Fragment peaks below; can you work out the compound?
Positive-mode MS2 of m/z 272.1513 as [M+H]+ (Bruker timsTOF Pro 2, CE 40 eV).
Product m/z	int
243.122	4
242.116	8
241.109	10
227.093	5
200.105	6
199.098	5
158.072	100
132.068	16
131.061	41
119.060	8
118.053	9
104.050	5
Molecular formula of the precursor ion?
C14H18N5O+
Assign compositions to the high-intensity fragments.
241.109 C13H13N4O+, 132.068 C8H8N2+, 131.061 C8H7N2+
Anyone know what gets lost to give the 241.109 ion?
CH5N
What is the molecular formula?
C14H17N5O
Rings/DBs:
9
Functional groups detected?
primary amine; benzene ring; imidazole
Top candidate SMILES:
CC(C)(CN)c1nc(Cn2cnc3ccccc32)no1
